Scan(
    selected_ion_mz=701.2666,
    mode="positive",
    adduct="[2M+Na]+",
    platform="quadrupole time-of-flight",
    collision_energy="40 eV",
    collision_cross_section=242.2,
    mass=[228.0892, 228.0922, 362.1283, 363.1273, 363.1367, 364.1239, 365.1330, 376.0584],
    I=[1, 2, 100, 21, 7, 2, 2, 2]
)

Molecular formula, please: C19H18FN3O2.
